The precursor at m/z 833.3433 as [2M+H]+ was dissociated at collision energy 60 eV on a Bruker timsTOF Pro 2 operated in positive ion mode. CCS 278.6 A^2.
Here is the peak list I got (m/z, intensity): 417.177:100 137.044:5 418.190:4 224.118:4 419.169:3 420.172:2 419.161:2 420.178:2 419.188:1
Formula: C24H24N4OS
Smiles: CSc1ccc(CN(C)C(=O)c2cc(-c3ccccc3)nc3c2c(C)nn3C)cc1
